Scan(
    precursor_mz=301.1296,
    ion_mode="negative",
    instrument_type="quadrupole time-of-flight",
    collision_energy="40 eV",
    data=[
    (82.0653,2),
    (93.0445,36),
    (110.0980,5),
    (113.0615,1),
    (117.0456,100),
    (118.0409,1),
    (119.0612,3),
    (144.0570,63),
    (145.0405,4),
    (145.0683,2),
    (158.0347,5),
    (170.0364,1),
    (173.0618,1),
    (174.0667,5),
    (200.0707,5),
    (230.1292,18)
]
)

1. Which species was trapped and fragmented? [M-H]-
2. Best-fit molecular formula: C15H18N4O3
3. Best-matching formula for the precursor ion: C15H17N4O3-
4. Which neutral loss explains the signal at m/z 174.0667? C6H9NO2
5. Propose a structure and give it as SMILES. CCC(C)C(NC(=O)c1cnn(-c2cccnc2)c1)C(=O)O
